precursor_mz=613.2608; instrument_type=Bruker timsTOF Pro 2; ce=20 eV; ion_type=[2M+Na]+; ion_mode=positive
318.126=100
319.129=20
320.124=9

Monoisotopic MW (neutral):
295.1354
Molecular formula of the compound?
C14H21N3O2S
Unsaturation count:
6
